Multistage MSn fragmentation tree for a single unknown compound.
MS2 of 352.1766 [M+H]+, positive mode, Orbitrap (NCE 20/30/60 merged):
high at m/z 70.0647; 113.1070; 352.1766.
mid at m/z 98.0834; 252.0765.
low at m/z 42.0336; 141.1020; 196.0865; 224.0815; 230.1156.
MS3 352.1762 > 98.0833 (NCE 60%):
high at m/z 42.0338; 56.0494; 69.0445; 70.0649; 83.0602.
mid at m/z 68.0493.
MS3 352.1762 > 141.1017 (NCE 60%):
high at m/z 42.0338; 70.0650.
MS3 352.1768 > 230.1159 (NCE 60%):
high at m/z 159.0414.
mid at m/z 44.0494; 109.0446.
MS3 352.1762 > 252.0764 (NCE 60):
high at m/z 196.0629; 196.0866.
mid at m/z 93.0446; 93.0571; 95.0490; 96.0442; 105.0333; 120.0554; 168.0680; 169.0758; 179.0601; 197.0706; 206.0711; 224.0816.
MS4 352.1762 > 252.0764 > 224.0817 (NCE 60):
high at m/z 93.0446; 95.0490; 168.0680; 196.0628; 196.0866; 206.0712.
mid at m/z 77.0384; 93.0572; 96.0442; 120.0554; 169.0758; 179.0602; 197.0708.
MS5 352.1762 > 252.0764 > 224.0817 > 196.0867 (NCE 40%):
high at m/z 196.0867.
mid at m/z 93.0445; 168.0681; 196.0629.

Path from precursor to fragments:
C19H22N5O2+ -(C14H12N3O2)-> C5H10N2+
C19H22N5O2+ -(C12H9N3O)-> C7H13N2O+
C19H22N5O2+ -(C7H8NO)-> C12H14N4O+
C19H22N5O2+ -(C5H12N2)-> C14H10N3O2+ -(CO)-> C13H10N3O+ -(CO)-> C12H10N3+
1. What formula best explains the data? C19H21N5O2
2. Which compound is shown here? pirenzepine
3. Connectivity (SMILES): c12ccccc1C(=O)Nc1cccnc1N2C(=O)CN1CCN(C)CC1
